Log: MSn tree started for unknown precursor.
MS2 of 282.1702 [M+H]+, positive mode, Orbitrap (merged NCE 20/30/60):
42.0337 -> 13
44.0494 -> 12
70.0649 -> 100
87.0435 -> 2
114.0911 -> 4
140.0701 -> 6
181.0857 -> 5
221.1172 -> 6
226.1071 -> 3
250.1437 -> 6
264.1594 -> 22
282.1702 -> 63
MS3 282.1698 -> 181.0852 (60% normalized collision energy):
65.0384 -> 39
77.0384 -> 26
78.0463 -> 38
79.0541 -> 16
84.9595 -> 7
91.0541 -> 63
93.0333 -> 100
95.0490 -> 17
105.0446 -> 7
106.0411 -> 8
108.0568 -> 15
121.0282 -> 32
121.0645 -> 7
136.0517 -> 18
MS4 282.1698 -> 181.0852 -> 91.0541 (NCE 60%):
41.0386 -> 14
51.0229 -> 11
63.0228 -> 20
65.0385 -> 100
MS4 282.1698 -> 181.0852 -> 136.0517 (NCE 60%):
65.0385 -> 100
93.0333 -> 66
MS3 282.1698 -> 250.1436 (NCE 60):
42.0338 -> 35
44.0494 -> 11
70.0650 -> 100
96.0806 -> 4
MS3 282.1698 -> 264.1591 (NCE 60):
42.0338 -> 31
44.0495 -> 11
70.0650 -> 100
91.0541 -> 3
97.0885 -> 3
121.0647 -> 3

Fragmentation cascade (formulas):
C15H24NO4+ -(C5H11NO)-> C10H13O3+ -(C3H6O3)-> C7H7+
C15H24NO4+ -(C5H11NO)-> C10H13O3+ -(C2H5O)-> C8H8O2+
C15H24NO4+ -(CH4O)-> C14H20NO3+
C15H24NO4+ -(H2O)-> C15H22NO3+
1. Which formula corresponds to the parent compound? C15H23NO4
2. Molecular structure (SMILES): COc1cc(OC)c(C2CCN(C)CC2O)c(OC)c1
